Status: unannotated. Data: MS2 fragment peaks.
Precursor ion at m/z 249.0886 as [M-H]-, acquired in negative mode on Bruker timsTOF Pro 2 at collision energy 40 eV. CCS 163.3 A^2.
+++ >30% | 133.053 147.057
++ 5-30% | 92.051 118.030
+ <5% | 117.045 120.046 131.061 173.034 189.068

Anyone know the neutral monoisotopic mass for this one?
250.0954
Assignment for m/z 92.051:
C6H6N-
Precursor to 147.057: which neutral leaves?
C4H6O3
Molecular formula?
C12H14N2O4
What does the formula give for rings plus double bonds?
7
Chemical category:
Organic acids and derivatives > Carboxylic acids and derivatives
Which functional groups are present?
ester; amide; methoxy; benzene ring
SMILES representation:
CC(=O)Nc1ccc(C(=O)NCC(=O)OC)cc1
